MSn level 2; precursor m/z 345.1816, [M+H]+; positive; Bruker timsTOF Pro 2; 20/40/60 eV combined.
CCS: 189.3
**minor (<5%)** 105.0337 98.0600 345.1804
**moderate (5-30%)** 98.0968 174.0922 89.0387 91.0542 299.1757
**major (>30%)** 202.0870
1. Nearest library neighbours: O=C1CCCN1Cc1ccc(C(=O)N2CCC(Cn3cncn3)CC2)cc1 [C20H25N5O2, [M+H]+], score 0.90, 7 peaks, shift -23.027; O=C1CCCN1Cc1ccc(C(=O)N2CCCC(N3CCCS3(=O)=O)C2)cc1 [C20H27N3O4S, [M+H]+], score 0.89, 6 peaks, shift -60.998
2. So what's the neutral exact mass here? 344.1736
3. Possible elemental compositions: C12H24N8O2S (+0.1 ppm), C19H24N2O4 (+2.1 ppm), C9H25FN8O3S (-3.2 ppm), C15H26FN4O2P (-9.9 ppm); 53 CHNOPSFCl formulas within 10 ppm
4. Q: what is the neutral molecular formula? C19H24N2O4
5. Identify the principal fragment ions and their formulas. 299.1757 C18H23N2O2+; 202.0870 C12H12NO2+; 174.0922 C11H12NO+; 105.0337 C7H5O+; 98.0968 C6H12N+; 91.0542 C7H7+; 89.0387 C7H5+
6. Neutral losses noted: CH2O2 (formic acid (or H2O + CO)) to 299.1757
7. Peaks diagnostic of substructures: 105.0337 = benzoyl; 91.0542 = benzyl/tropylium
8. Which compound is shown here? 1-{4-[(2-oxopyrrolidin-1-yl)methyl]benzamido}cyclohexane-1-carboxylic acid
9. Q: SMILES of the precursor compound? O=C(NC1(C(=O)O)CCCCC1)c1ccc(CN2CCCC2=O)cc1
